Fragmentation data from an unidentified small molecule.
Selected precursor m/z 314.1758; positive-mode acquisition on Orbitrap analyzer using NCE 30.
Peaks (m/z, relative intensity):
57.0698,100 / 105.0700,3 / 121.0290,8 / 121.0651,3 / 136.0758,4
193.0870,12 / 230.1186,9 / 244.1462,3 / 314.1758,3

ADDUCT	[M+H]+
NEUTRAL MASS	313.1678
PRECURSOR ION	C19H24NO3+
FRAGMENTS	230.1186 C14H16NO2+; 136.0758 C8H10NO+; 121.0651 C8H9O+; 121.0290 C7H5O2+; 57.0698 C4H9+
DIAGNOSTIC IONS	57.0698 = butyl cation
FORMULA	C19H23NO3
RDBE	9
GROUPS	amide; benzene ring
SMILES	C(=O)(Nc1ccccc1OCCOc1ccccc1)C(C)(C)C
